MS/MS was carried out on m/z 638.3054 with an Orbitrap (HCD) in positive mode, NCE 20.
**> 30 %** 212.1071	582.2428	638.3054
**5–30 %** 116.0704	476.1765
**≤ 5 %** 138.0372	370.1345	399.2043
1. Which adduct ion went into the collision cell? [M+H]+
2. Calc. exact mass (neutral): 637.2974
3. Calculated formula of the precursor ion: C38H44N3O4S+
4. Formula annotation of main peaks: 582.2428 C34H36N3O4S+; 212.1071 C14H14NO+
5. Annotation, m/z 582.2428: C34H36N3O4S+
6. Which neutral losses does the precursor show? C4H8 (butene) to 582.2428
7. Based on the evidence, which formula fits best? C38H43N3O4S
8. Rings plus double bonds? 19
9. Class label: Phenylpyridines
10. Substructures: carboxylic acid; thioether; benzene ring; pyridine; indole
11. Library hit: Fiboflapon
12. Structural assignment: CCOc1ccc(-c2ccc(Cn3c(CC(C)(C)C(=O)O)c(SC(C)(C)C)c4cc(OCc5ccc(C)cn5)ccc43)cc2)cn1
